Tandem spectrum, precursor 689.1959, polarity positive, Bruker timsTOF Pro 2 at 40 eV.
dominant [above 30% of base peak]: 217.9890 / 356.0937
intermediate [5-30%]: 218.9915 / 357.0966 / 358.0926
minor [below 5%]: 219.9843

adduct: [2M+Na]+
formula: C17H19NO4S
fragments: 356.0937 C17H19NNaO4S+, 217.9890 C8H5NNaO3S+
rdbe: 9
name: 3-ethoxyspiro[3.3]heptan-1-yl 2-(furan-2-yl)-1,3-thiazole-4-carboxylate
smiles: o1cccc1-c1nc(C(=O)OC2CC(OCC)C23CCC3)cs1
